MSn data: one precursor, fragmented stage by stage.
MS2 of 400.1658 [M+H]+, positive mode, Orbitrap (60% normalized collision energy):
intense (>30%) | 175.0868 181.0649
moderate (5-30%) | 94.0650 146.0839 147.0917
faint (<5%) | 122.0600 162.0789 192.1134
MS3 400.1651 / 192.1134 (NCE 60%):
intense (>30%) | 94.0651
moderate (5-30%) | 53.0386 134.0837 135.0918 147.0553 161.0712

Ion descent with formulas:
C24H22N3O3+, minus C14H8O2 gives C10H14N3O+
Predicted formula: C24H21N3O3. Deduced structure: Cn1cc(-c2ccco2)nc1CCNC(=O)C1c2ccccc2Oc2ccccc21.
